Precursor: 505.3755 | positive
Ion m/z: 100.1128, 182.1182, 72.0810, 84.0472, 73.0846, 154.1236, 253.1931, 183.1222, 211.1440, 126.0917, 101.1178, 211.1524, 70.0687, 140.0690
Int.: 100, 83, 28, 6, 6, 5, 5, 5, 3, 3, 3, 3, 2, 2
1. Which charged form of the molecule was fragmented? [2M+H]+
2. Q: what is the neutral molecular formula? C14H24N2O2
3. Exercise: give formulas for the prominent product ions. 253.1931 C14H25N2O2+; 211.1440 C11H19N2O2+; 182.1182 C10H16NO2+; 154.1236 C9H16NO+; 126.0917 C7H12NO+; 100.1128 C6H14N+; 72.0810 C4H10N+
4. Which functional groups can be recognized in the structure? amide, lactam
5. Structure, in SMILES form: CCCN(C(=O)C1CC(=O)N(C(C)C)C1)C1CC1
6. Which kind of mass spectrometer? Bruker timsTOF Pro 2
7. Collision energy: 60 eV
8. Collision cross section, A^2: 225.8
